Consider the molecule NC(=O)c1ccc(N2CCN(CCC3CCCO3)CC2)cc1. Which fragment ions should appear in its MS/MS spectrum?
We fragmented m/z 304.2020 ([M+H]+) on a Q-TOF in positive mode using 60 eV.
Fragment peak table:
203.1053:25 175.0873:24[C10H11N2O+] 163.0869:26[C9H11N2O+] 147.0556:100[C8H7N2O+] 120.0812:17[C8H10N+] 120.0448:45[C7H6NO+] 118.0652:14[C8H8N+] 103.0183:69[C7H3O+]
